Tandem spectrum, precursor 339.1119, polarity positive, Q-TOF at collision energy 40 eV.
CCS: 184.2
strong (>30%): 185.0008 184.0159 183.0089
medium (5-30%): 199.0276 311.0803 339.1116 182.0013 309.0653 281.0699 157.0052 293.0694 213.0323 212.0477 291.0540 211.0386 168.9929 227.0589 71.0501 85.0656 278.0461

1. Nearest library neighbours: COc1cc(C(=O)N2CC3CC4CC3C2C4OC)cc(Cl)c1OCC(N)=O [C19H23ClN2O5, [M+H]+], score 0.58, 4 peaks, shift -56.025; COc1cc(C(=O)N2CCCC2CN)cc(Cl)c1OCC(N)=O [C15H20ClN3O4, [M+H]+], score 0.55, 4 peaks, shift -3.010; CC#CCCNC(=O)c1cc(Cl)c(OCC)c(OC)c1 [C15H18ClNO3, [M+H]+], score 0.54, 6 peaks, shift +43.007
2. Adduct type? [M+H]+
3. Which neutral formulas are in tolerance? C16H19ClN2O4 (+3.8 ppm), C13H23Cl2F3O2 (+5.6 ppm), C16H16F2N2O4 (-9.4 ppm); 82 CHNOPSFCl formulas within 10 ppm
4. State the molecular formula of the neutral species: C16H19ClN2O4
5. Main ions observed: 311.0803 C14H16ClN2O4+, 309.0653 C14H14ClN2O4+, 199.0276 C8H8ClN2O2+
6. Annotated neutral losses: C2H4 (ethylene) to 311.0803
7. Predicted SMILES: CCOc1c(Cl)cc(-c2nnc(C3CCCOC3)o2)cc1OC
8. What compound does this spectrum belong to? 2-(3-chloro-4-ethoxy-5-methoxyphenyl)-5-(oxan-3-yl)-1,3,4-oxadiazole
